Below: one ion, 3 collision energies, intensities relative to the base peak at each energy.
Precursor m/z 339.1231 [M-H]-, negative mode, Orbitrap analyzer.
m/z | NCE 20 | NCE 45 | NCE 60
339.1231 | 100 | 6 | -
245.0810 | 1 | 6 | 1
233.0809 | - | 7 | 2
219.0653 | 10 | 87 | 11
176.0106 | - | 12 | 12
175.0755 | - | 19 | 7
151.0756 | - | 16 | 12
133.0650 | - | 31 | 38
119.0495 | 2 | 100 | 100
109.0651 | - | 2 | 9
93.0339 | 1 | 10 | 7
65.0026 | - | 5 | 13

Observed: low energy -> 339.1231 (C20H19O5-) base peak; high energy -> 119.0495 (C8H7O-) base peak.
Key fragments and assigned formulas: 219.0653 C12H11O4-, 176.0106 C9H4O4-, 175.0755 C11H11O2-, 151.0756 C9H11O2-, 133.0650 C9H9O-, 119.0495 C8H7O-
What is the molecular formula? C20H20O5
NP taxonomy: Shikimates and Phenylpropanoids > Flavonoids
Tentative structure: c1cc(O)ccc1C1CC(=O)c2c(O)cc(O)c(CC=C(C)C)c2O1
Identified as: 8-Prenylnaringenin
Has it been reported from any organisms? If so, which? Humulus lupulus, Sophora tomentosa, Sophora flavescens and others
